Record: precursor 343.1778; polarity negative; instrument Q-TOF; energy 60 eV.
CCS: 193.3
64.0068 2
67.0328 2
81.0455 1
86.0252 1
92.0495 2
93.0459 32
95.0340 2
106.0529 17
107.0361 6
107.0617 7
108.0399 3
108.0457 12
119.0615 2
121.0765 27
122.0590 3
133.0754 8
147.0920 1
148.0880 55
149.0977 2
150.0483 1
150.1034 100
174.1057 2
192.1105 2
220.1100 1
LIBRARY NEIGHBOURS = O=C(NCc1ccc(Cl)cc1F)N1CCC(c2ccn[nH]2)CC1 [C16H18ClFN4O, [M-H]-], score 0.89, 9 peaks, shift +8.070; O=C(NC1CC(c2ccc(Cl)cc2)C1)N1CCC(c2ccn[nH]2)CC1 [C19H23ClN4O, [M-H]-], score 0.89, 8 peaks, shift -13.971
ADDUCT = [M-H]-
FORMULA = C18H24N4O3
SMILES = Cc1ccn(CC(C)(O)C(=O)N2CCC(c3ncc[nH]3)CC2)c(=O)c1
